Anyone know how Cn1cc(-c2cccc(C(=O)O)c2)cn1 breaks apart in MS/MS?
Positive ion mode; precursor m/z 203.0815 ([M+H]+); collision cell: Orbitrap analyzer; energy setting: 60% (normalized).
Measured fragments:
DOMINANT, >30%: m/z 42.0337, 91.0539, 117.0570, 130.0648
INTERMEDIATE, 5-30%: m/z 65.0383, 95.0488 [C6H7O+], 103.0539, 116.0492
